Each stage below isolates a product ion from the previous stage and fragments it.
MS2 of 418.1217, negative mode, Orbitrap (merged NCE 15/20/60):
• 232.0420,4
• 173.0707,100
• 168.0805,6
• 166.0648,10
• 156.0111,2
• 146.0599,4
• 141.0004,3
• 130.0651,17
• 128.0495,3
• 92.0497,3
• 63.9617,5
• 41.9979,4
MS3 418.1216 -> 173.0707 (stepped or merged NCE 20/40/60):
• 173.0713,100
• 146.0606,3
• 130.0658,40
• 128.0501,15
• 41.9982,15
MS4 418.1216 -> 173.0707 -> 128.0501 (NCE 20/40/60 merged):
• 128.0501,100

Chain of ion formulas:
C23H20N3O3S- -(C13H11NO2S)-> C10H9N2O- -(CH3NO)-> C9H6N-
adduct	[M-H]-
formula	C23H21N3O3S
smiles	O=C(Cc1c[nH]c2ccccc12)NCC(c1cccnc1)S(=O)(=O)c1ccccc1
